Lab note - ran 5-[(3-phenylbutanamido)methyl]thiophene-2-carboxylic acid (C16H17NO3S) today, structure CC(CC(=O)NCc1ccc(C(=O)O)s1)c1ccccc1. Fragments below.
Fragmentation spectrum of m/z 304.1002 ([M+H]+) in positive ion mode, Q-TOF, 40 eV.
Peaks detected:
over 30% | 141.0011 [C6H5O2S+], 113.0060 [C5H5OS+], 105.0701 [C8H9+]
5 to 30% | 97.0108 [C5H5S+]
up to 5% | 147.0815 [C10H11O+], 142.9965, 91.0544 [C7H7+], 85.0105 [C4H5S+]
Collision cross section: 172.6
